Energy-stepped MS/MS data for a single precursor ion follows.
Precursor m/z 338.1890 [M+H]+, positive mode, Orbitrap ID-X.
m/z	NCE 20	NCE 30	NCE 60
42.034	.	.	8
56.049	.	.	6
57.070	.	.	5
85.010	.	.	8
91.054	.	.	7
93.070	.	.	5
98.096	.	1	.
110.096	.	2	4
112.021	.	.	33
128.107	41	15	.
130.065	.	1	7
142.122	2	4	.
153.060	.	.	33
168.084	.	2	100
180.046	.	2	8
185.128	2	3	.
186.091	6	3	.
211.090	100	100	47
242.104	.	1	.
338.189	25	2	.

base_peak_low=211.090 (C10H15N2OS+); base_peak_high=168.084 (C9H14NS+)
FORMULA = C17H27N3O2S
SMILES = CC(C)(C)c1nc(CCNC(=O)N2CCC3(CCO3)CC2)cs1
